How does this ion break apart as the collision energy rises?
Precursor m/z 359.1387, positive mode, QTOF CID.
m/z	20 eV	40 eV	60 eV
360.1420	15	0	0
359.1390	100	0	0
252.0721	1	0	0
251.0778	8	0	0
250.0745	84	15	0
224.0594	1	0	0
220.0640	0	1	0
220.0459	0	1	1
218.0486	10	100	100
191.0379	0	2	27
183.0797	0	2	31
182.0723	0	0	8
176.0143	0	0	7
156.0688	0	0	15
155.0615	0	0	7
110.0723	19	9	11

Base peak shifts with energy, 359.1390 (C17H20ClN6O+) first, then 218.0486 (C11H9ClN3+) at the top of the ramp.
{"adduct": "[M+H]+", "formula": "C17H19ClN6O", "smiles": "COC1CC(c2nnc3n2CCC3)N(c2ncc(Cl)c(C)c2C#N)C1"}
